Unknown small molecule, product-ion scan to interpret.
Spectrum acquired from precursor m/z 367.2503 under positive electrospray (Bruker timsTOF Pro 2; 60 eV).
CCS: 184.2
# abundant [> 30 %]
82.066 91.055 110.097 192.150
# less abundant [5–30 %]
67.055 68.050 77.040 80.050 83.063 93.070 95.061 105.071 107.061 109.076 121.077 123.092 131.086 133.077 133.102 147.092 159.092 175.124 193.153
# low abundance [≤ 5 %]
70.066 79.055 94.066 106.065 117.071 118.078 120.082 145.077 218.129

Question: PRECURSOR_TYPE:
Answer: [M+H]+
Question: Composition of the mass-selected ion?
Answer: C22H31N4O+
Question: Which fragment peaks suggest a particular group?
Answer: 91.055 = benzyl/tropylium, 77.040 = phenyl
Question: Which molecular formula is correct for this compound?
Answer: C22H30N4O
Question: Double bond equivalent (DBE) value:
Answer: 10
Question: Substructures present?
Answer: urea, benzene ring, piperidine, pyrrolidine, pyrazole
Question: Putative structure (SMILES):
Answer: Cc1ccc(CCNC(=O)N2C3CCC2CC(c2ccnn2C)C3)c(C)c1
